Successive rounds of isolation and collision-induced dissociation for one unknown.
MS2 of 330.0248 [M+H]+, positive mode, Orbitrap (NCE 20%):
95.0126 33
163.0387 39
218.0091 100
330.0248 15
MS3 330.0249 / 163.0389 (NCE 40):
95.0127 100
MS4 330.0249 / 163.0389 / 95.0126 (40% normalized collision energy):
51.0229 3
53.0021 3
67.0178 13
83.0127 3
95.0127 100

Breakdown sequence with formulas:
C16H12NO3S2+, minus C7H5NS2 gives C9H7O3+, minus C4H4O gives C5H3O2+
{"formula": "C16H11NO3S2", "name": "4-(1,3-benzothiazol-2-ylsulfanyl)-2-butynyl 2-furoate", "smiles": "O=C(OCC#CCSc1nc2ccccc2s1)c1ccco1"}
